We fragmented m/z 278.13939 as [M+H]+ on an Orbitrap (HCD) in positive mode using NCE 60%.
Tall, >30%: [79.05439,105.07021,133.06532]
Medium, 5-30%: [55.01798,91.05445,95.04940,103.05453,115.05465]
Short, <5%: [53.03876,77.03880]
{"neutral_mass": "277.1314", "precursor_ion": "C15H20NO4+", "fragments": "133.06532 C9H9O+; 105.07021 C8H9+; 79.05439 C6H7+", "diagnostic_ions": "91.05445 = benzyl/tropylium; 77.03880 = phenyl", "formula": "C15H19NO4", "rdbe": "7", "groups": "carboxylic acid, amide, methoxy, benzene ring, pyrrolidine", "smiles": "CCc1ccccc1C(=O)N1CCC(OC)(C(=O)O)C1"}
